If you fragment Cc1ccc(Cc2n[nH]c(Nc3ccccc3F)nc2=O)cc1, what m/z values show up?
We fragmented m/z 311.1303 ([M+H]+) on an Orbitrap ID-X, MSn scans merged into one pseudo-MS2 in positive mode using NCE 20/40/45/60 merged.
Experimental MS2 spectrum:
High (> 30 %): 311.130, 105.070 | Mid (5–30 %): 191.073, 160.050, 137.051, 136.056, 110.040, 90.034, 83.029, 79.054, 77.038, 51.023
